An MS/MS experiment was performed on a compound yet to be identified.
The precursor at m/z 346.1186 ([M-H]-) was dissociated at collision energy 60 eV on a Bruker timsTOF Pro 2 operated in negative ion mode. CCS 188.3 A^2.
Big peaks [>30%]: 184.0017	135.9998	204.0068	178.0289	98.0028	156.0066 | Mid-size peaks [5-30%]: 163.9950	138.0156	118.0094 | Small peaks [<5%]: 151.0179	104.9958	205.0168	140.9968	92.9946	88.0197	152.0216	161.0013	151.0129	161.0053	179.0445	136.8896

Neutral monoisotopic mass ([M-H]-): 346.1186 + 1.0073 = 347.1259 Da
Within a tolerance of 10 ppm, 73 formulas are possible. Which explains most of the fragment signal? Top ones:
C15H17F4N3O2 +0.5 ppm, 99%
C12H21N5O5S -1.3 ppm, 90%
C11H24F2N3O3PS +4.2 ppm, 85%
C15H17F4N3O2 was retained as the molecular formula: +0.5 ppm, RDBE 7, best fragment agreement.
With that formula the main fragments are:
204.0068 C8H2F4NO-, loss of C7H14N2O
184.0017 C8HF3NO-, loss of C7H15FN2O
178.0289 C7H4F4N-, loss of C8H12N2O2
156.0066 C7HF3N-, loss of C8H15FN2O2
138.0156 C7H2F2N-, loss of C8H14F2N2O2
118.0094 C7HFN-, loss of C8H15F3N2O2
Fragment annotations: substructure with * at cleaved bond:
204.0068 *C(=O)Nc1ccc(F)c(C(F)(F)F)c1
178.0289 *Nc1ccc(F)c(C(F)(F)F)c1
Record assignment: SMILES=CN1CCCN(C(=O)C(=O)Nc2ccc(F)c(C(F)(F)F)c2)CC1; formula=C15H17F4N3O2
